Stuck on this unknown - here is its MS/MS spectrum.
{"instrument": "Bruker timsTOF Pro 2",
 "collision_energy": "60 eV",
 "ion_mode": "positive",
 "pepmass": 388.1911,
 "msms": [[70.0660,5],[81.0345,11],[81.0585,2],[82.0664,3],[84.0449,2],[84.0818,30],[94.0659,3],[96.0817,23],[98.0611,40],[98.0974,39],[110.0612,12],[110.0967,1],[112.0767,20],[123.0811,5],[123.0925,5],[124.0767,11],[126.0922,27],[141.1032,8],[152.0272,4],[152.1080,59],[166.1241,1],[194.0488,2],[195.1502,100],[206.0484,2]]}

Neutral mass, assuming [M+H]+: 388.1911 - 1.0073 = 387.1838 Da.
10 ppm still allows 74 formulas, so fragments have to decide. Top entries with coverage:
C18H25N7OS -0.8 ppm, 100%
C12H24F3N7O4 -0.9 ppm, 100%
C20H26ClN5O +3.2 ppm, 100%
The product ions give C20H26ClN5O and C18H25N7OS the same support; formula: C20H26ClN5O (+3.2 ppm, RDBE 10).
Observed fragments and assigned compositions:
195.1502 C11H19N2O+, loss of C9H8ClN3
152.1080 C9H14NO+, loss of C11H13ClN4
126.0922 C7H12NO+, loss of C13H15ClN4
112.0767 C6H10NO+, loss of C14H17ClN4
110.0612 C6H8NO+, loss of C14H19ClN4
98.0974 C6H12N+, loss of C14H15ClN4O
98.0611 C5H8NO+, loss of C15H19ClN4
96.0817 C6H10N+, loss of C14H17ClN4O
84.0818 C5H10N+, loss of C15H17ClN4O; tetrahydropyridinium (piperidine type)
Structural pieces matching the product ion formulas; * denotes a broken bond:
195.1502 *CN1CCCC(C(=O)NCC2CC2)C1
98.0974 *CN1CCCC(*)C1
98.0611 *C(=O)NCC1CC1
96.0817 *CN1CCCC(*)C1
Identified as Cn1c(CN2CCCC(C(=O)NCC3CC3)C2)nnc1-c1ccc(Cl)cc1 (molecular formula C20H26ClN5O).
